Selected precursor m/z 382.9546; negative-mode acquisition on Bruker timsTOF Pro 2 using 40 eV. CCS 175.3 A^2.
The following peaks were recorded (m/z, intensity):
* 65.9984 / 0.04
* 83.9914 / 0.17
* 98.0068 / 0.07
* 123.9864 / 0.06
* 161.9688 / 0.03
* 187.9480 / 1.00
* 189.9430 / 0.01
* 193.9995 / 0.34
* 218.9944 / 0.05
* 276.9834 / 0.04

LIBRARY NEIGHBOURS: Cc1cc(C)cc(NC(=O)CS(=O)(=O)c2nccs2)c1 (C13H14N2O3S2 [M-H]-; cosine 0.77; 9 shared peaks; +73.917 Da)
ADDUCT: [M-H]-
CANDIDATE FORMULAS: C12H8ClF3N2O3S2 (+0.5 ppm), C9H9ClF4N2O4S2 (-2.5 ppm), C16H5N2O6PS (+3.3 ppm), C16H7Cl2FO6 (+3.9 ppm), C11H3F2N6O4PS (-6.1 ppm); 161 CHNOPSFCl formulas within 10 ppm
FORMULA: C12H8ClF3N2O3S2
SMILES: O=C(CS(=O)(=O)c1nccs1)Nc1ccc(Cl)c(C(F)(F)F)c1
